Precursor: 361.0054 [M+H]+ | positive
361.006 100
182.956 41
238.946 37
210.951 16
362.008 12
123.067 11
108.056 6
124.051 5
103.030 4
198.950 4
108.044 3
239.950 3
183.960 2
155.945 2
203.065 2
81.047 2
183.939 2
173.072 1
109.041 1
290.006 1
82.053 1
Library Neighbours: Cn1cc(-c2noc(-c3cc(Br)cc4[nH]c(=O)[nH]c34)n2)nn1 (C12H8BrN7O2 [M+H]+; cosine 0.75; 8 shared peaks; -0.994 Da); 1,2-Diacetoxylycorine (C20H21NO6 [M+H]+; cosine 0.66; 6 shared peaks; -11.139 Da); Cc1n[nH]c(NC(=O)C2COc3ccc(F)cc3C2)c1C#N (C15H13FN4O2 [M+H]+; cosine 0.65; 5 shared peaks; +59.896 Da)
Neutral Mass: 359.9970
Formula: C13H9BrN6O2
Fragments: 210.951 C7H4BrN2O+; 182.956 C6H4BrN2+; 123.067 C5H7N4+
Rdbe: 12
Smiles: Cn1cc(-c2noc(-c3cc(Br)cc4[nH]c(=O)[nH]c34)n2)cn1
Name: 6-bromo-4-[3-(1-methyl-1H-pyrazol-4-yl)-1,2,4-oxadiazol-5-yl]-2,3-dihydro-1H-1,3-benzodiazol-2-one
Instrument: Bruker timsTOF Pro 2
Collision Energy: 20/40/60 eV combined
Ccs: 185.6
